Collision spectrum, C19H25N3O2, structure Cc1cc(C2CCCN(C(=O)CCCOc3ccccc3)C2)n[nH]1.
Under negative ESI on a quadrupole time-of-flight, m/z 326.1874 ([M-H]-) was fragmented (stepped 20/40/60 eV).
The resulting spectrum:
# m/z|intensidad
93.0348|100
164.1182|55
107.0621|13
CCS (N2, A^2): 181.5
